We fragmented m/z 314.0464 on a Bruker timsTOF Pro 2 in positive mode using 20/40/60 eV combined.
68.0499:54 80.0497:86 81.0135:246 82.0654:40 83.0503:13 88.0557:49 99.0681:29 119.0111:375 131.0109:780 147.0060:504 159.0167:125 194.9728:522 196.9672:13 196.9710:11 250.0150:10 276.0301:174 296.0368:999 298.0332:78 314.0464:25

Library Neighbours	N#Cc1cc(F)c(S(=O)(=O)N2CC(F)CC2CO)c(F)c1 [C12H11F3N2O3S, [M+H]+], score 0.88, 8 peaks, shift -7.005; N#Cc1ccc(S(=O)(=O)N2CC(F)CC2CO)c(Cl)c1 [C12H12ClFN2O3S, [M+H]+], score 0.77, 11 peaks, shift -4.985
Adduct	[M+H]+
Neutral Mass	313.0396
Formula	C11H11F4NO3S
Name	[(2S,4S)-4-fluoro-1-(2,4,5-trifluorobenzenesulfonyl)pyrrolidin-2-yl]methanol
Smiles	O=S(=O)(c1cc(F)c(F)cc1F)N1CC(F)CC1CO
